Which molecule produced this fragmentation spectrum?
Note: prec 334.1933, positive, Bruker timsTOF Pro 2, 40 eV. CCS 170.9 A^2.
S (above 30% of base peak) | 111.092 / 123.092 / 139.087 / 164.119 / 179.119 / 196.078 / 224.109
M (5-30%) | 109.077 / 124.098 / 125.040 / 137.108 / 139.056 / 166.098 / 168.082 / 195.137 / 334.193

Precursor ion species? [M+H]+. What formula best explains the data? C18H24FN3O2. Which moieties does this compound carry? secondary amine, benzene ring, pyrazole, aryl fluoride. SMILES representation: Cc1nn(C)c(C)c1C1OCCC1NCCOc1ccc(F)cc1.
